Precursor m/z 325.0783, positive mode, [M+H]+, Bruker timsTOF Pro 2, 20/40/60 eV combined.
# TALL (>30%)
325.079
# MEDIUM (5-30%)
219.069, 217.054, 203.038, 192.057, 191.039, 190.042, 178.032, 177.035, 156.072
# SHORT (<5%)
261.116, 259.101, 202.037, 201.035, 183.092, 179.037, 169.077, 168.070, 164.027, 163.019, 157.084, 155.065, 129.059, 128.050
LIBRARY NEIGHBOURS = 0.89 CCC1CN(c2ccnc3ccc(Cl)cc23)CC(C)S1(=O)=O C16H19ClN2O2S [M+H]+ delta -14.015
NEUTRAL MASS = 324.0699
FORMULA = C15H17ClN2O2S
FRAGMENTS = 219.069 C12H12ClN2+, 203.038 C11H8ClN2+, 190.042 C11H9ClN+
SMILES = CC1CN(c2ccnc3ccc(Cl)cc23)CC(C)S1(=O)=O
